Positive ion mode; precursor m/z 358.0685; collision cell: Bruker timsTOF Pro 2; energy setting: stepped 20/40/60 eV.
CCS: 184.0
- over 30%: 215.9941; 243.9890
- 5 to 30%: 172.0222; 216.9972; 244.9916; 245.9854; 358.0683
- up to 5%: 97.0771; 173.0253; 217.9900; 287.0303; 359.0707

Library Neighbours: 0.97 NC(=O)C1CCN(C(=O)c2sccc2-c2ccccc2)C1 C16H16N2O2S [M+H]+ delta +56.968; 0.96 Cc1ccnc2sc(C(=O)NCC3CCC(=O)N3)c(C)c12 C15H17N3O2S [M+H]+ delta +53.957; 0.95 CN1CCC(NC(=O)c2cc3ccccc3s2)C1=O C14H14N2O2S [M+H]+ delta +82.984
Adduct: [M+H]+
Neutral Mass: 357.0606
Formula: C17H15N3O2S2
Rdbe: 12
Groups: amide; lactam; benzene ring; thiophene; thiazole
Smiles: O=C1CCN(C(=O)c2ccc(-c3nc4ccccc4s3)s2)CCN1
